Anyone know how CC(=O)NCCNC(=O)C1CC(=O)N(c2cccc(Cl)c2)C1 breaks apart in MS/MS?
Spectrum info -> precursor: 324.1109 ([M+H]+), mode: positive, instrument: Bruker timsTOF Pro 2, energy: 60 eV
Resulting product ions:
strong (>30%): 140.027 [C7H7ClN+]
medium (5-30%): 105.057 [C7H7N+] 86.060 [C4H8NO+] 126.055 [C6H8NO2+] 111.000 [C6H4Cl+] 77.038 [C6H5+] 104.049 [C7H6N+] 112.007 [C6H5Cl+] 98.060 [C5H8NO+] 130.066 [C9H8N+]
Collision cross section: 168.4
